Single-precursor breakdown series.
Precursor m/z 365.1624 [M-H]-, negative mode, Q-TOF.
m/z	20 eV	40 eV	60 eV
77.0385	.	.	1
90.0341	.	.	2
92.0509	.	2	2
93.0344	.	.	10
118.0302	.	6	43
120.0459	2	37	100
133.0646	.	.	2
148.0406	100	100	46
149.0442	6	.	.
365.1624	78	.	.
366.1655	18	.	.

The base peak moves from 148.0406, C8H6NO2-, at the lowest energy to 120.0459, C7H6NO-, at the highest.
- Fragment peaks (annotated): 148.0406 C8H6NO2-, 120.0459 C7H6NO-, 118.0302 C7H4NO-, 93.0344 C6H5O-
- Which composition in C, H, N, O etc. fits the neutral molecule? C20H22N4O3
- Elucidated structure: O=C(CCN1C(=O)COc2ccccc21)Nc1ccc(N2CCCC2)nc1
